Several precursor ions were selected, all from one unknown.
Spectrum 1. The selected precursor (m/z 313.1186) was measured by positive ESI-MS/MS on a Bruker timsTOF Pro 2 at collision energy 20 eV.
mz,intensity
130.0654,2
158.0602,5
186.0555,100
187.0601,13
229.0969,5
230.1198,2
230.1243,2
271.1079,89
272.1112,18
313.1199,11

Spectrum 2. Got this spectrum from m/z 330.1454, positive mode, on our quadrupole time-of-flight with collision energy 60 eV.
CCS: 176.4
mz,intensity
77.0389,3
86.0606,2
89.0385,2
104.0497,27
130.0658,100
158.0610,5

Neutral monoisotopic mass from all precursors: 329.1379 from 313.1186 as [M+H-NH3]+; 329.1381 from 330.1454 as [M+H]+.
FORMULA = C17H19N3O4
FRAGMENTS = from the [M+H-NH3]+ precursor, 271.1079 C15H15N2O3+; 229.0969 C13H13N2O2+; 186.0555 C11H8NO2+; 158.0602 C10H8NO+
SMILES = O=C(N)CC1COCCN1C(=O)c1oc(-c2ccccc2)nc1C
